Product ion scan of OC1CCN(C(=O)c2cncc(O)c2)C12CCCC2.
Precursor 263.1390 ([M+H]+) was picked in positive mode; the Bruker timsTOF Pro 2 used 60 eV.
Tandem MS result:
s above 30% of base peak: m/z 95.0373 [C5H5NO+] 94.0297 [C5H4NO+] 151.0502 [C7H7N2O2+]
m 5-30%: m/z 122.0252 [C6H4NO2+] 123.0552 [C6H7N2O+] 77.0396 [C6H5+] 124.0396 [C6H6NO2+] 109.0533 [C6H7NO+] 79.0541 [C6H7+] 108.0452 [C6H6NO+] 105.0453 [C6H5N2+] 78.0349 [C5H4N+] 80.0497 [C5H6N+] 120.0808 [C8H10N+] 91.0554 [C7H7+]
w below 5%: m/z 77.0029 [C5HO+]
